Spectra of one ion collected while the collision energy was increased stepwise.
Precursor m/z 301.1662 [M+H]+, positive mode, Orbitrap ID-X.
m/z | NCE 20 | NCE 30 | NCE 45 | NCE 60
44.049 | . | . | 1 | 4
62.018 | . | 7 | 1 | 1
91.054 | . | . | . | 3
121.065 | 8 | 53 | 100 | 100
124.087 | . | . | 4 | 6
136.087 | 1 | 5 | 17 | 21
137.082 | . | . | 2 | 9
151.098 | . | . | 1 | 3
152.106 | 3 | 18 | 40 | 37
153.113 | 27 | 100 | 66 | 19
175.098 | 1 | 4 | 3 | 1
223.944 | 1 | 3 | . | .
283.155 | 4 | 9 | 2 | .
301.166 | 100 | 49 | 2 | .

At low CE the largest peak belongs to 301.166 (C16H21N4O2+); by high CE, 121.065 (C8H9O+) is largest.
Question: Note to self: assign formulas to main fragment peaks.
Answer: 153.113 C7H13N4+; 152.106 C7H12N4+; 136.087 C7H10N3+; 121.065 C8H9O+
Question: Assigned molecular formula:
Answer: C16H20N4O2
Question: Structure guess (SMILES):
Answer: COc1ccc(CC(=O)NCc2ccnc(N(C)C)n2)cc1
